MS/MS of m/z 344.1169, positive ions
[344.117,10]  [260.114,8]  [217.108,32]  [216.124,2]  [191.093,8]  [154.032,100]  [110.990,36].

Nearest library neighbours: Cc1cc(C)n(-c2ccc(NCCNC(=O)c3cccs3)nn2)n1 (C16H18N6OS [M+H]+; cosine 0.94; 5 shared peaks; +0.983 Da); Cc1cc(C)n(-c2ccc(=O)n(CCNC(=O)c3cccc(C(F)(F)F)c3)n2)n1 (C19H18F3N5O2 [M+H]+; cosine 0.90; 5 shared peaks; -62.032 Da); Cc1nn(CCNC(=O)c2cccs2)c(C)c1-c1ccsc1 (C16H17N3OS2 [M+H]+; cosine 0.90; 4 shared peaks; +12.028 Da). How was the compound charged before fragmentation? [M+H]+. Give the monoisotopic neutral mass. 343.1103. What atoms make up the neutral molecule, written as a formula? C16H17N5O2S. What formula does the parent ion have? C16H18N5O2S+. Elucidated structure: Cc1cc(C)n(-c2ccc(=O)n(CCNC(=O)c3cccs3)n2)n1. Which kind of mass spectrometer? Orbitrap ID-X. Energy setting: NCE 30%.
